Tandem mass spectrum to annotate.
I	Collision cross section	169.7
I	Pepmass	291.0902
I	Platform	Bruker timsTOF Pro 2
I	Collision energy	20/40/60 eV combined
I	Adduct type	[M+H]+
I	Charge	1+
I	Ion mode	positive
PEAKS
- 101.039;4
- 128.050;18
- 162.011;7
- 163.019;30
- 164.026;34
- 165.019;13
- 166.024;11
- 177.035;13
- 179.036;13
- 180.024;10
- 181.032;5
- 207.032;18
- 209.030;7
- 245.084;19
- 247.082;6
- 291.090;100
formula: C15H15ClN2O2
smiles: O=C(NC1CCCC1O)c1ccnc2cc(Cl)ccc12
name: 7-chloro-N-[(1S,2S)-2-hydroxycyclopentyl]quinoline-4-carboxamide
